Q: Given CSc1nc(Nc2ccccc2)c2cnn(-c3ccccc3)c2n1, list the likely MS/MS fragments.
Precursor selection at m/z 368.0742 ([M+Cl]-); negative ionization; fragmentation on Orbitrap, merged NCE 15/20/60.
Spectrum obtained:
332.0959: 100 C18H14N5S- / 141.0446: 45 / 316.0640: 17 C17H10N5S- / 117.0448: 11 / 57.9749: 8 / 65.0136: 6 / 117.0196: 6 / 286.1073: 5 C17H12N5- / 90.0090: 5
